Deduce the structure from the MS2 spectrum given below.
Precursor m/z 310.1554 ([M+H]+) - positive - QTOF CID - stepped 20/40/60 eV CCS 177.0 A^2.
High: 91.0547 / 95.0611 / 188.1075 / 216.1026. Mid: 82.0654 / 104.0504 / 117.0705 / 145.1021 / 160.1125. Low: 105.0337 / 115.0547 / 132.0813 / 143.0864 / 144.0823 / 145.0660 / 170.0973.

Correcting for [M+H]+, the parent compound comes out at 310.1554 - 1.0073 = 309.1481 Da.
Considering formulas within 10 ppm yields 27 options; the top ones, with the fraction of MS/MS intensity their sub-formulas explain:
C18H19N3O2 +1.3 ppm, 100%
C15H20FN3O3 -2.4 ppm, 100%
C13H20ClN7 +4.1 ppm, 100%
NOTE: C18H19N3O2 and C13H20ClN7 tie on coverage -> reporting C18H19N3O2 (+1.3 ppm, RDBE 11)
Reading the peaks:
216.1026 C13H14NO2+, loss of C5H6N2
188.1075 C12H14NO+, loss of C6H6N2O
160.1125 C11H14N+, loss of C7H6N2O2
117.0705 C9H9+, loss of C9H11N3O2
95.0611 C5H7N2+, loss of C13H13NO2
91.0547 C7H7+, loss of C11H13N3O2; benzyl/tropylium
82.0654 C5H8N+, loss of C13H12N2O2
Substructures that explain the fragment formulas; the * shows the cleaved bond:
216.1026 *C(=O)C(c1ccccc1)N1CCCCC1=O
188.1075 *C(c1ccccc1)N1CCCCC1=O
95.0611 *Nc1ccncc1
91.0547 *C(*)c1ccccc1
Taken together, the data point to O=C(Nc1ccncc1)C(c1ccccc1)N1CCCCC1=O (C18H19N3O2).
